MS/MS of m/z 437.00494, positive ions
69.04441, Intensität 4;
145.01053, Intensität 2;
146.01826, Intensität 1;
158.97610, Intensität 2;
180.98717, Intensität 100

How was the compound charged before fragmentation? [M+H]+
Anyone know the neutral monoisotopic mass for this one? 435.9971
Neutral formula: C20H15Cl3N2OS
Count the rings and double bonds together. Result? 13
Chemical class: 1-benzothiophenes
Name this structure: Sertaconazole
What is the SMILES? Clc1ccc(C(Cn2ccnc2)OCc2csc3c(Cl)cccc23)c(Cl)c1
Which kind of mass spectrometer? Orbitrap ID-X
CE: NCE 60%
